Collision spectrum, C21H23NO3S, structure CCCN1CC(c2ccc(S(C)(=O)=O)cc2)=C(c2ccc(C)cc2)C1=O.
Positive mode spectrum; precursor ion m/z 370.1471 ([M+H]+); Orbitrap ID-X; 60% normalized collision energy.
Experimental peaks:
mz,intensity,formula
80.013,79,
91.054,163,C7H7+
93.070,113,C7H9+
105.070,97,
107.049,179,C7H7O+
118.065,122,
119.049,285,
129.057,910,
145.052,295,
146.060,273,
157.052,999,
158.060,85,
173.047,327,
174.055,454,
191.085,330,C15H11+
205.101,168,C16H13+
206.109,327,C16H14+
220.112,70,C16H14N+
236.038,437,C11H10NO3S+
264.062,87,
